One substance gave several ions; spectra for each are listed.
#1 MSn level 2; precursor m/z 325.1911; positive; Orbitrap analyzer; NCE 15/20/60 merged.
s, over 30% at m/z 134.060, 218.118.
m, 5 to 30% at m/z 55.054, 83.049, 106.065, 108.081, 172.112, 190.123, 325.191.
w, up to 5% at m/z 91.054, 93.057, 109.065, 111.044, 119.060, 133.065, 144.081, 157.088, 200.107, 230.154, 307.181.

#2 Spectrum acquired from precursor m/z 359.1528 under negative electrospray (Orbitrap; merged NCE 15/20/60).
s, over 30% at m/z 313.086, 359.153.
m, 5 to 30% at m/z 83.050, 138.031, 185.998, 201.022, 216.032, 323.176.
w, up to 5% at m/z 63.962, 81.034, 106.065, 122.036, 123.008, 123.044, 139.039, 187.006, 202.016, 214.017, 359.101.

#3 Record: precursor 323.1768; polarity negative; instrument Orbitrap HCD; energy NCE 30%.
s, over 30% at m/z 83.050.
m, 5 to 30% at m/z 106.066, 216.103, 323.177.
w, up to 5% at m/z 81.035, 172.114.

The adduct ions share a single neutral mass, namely 324.1838 from 325.1911 as [M+H]+, 324.1834 from 359.1528 as [M+Cl]-, 324.1841 from 323.1768 as [M-H]-.
formula	C20H24N2O2
fragments	from the [M-H]- precursor, 216.103 C13H14NO2-; 106.066 C7H8N-; 83.050 C5H7O-; 81.035 C5H5O-
smiles	Cc1cccc(NC(=O)CCCCC(=O)Nc2cccc(C)c2)c1
name	N,N'-bis(3-methylphenyl)hexanediamide
